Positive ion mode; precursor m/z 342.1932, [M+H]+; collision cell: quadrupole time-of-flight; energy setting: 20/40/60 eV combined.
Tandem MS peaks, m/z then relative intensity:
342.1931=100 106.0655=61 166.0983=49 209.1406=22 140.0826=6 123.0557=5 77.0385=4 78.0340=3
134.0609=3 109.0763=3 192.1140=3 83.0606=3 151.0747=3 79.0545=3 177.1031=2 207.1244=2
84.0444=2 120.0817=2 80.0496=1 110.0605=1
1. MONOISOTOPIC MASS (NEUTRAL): 341.1852
2. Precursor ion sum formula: C18H24N5O2+
3. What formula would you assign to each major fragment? 209.1406 C10H17N4O+; 166.0983 C8H12N3O+; 140.0826 C6H10N3O+; 134.0609 C8H8NO+; 123.0557 C6H7N2O+; 106.0655 C7H8N+; 78.0340 C5H4N+; 77.0385 C6H5+
4. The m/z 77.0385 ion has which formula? C6H5+
5. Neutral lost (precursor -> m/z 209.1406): C8H7NO
6. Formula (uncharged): C18H23N5O2
7. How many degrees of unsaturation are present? 10
8. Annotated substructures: amide, methoxy, pyridine, piperazine, pyrimidine
9. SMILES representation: COc1cc(C)nc(N2CCN(C(=O)CCc3ccncc3)CC2)n1
